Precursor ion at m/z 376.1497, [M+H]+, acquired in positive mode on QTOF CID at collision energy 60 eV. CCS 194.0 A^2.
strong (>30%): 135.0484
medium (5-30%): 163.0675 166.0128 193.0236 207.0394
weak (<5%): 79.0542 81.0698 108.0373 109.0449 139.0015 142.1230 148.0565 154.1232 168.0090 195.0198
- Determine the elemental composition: C19H22FN3O2S
- Assign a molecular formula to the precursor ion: C19H23FN3O2S+
- Telltale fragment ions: 109.0449 = fluorobenzyl
- Unsaturation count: 10
- Compound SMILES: O=C(CSc1ncc(-c2ccc(F)cc2)[nH]1)N1CCOC2CCCCC21
- Chemical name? 2-{[5-(4-fluorophenyl)-1H-imidazol-2-yl]sulfanyl}-1-(octahydro-2H-1,4-benzoxazin-4-yl)ethan-1-one
